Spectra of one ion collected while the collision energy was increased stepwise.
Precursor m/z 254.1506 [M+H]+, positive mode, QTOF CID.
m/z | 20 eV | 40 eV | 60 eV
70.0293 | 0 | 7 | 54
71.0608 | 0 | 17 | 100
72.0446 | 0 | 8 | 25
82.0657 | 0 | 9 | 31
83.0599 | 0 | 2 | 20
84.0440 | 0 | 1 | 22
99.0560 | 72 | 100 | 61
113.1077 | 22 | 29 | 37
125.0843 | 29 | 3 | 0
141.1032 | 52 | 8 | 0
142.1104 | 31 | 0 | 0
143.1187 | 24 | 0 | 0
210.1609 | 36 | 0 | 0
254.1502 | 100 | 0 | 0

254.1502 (C12H20N3O3+) dominates at low energy and 71.0608 (C3H7N2+) at high energy.
Q: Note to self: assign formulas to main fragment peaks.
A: 210.1609 C11H20N3O+, 143.1187 C7H15N2O+, 142.1104 C7H14N2O+, 141.1032 C7H13N2O+, 125.0843 C7H11NO+, 113.1077 C6H13N2+, 99.0560 C4H7N2O+, 84.0440 C4H6NO+
Q: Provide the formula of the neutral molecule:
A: C12H19N3O3
Q: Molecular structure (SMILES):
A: CCCc1nn(C2CCN(C(C)C)C2=O)c(=O)o1
